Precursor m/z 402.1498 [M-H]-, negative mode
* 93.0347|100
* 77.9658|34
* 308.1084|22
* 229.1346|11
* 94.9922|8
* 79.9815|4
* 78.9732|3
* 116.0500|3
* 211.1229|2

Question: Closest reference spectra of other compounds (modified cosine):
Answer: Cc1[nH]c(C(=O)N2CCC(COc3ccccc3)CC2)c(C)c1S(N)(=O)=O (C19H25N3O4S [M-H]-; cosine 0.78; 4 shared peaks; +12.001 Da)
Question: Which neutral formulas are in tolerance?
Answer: C20H25N3O4S (+1.2 ppm), C16H32F2NO2PS2 (-2.3 ppm), C17H21N7O5 (-8.3 ppm); 120 CHNOPSFCl formulas within 10 ppm
Question: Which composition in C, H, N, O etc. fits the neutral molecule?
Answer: C20H25N3O4S
Question: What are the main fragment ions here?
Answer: 308.1084 C14H18N3O3S-; 229.1346 C14H17N2O-; 94.9922 H3N2O2S-; 93.0347 C6H5O-; 77.9658 NO2S-
Question: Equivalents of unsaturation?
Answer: 10
Question: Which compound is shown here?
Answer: N-{[2-(phenoxymethyl)phenyl]methyl}-1-sulfamoylpiperidine-4-carboxamide
Question: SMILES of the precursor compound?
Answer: NS(=O)(=O)N1CCC(C(=O)NCc2ccccc2COc2ccccc2)CC1
Question: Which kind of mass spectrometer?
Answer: Bruker timsTOF Pro 2
Question: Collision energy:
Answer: 40 eV
Question: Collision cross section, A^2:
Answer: 193.8
